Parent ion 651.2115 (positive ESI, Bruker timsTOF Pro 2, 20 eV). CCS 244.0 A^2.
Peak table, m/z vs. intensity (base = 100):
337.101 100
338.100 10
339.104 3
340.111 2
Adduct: [2M+Na]+
Formula: C14H19FN2O3S
